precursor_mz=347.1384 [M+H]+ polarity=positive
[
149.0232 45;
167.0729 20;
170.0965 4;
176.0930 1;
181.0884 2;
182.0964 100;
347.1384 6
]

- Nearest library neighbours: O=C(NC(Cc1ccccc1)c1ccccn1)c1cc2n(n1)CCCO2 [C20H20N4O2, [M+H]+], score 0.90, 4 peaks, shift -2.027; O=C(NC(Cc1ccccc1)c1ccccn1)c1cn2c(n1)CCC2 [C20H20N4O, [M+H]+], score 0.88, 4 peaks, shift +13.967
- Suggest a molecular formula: C21H18N2O3
- What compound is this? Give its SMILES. Cc1cccc(-c2ncccc2CNC(=O)c2ccc3c(c2)OCO3)c1
- Putative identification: N-{[2-(3-METHYLPHENYL)PYRIDIN-3-YL]METHYL}-2H-1,3-BENZODIOXOLE-5-CARBOXAMIDE
- Instrument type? Orbitrap ID-X
- Which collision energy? 45% (normalized)
